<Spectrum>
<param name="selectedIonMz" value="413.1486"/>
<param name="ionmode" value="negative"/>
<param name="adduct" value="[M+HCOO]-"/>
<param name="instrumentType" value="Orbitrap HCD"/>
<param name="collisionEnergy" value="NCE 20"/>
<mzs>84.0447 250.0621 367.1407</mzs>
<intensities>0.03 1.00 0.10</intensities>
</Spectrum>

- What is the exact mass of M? 368.1503
- Anyone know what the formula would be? C18H25ClN2O4
- Substructures: ester, amide, methoxy, benzene ring, aryl chloride
- Report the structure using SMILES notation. COC(=O)CCCNC(=O)C(CC(C)C)NC(=O)c1ccc(Cl)cc1
